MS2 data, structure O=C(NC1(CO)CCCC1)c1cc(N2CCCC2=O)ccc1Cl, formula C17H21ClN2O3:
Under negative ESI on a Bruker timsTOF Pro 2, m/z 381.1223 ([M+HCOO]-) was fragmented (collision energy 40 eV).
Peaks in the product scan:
m/z	335.1312	335.1173	333.1039	194.0350	140.0721
RA	0.13	0.89	0.04	0.03	1.00
label	-	C17H20ClN2O3-	-	-	C7H10NO2-
